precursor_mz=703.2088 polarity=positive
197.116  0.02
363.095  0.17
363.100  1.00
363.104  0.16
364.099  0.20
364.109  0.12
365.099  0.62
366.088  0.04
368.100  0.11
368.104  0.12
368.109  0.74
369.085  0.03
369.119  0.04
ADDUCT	[2M+Na]+
FORMULA	C18H17ClN4O
RDBE	12
INSTRUMENT	Bruker timsTOF Pro 2
COLLISION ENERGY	40 eV
CCS	264.9
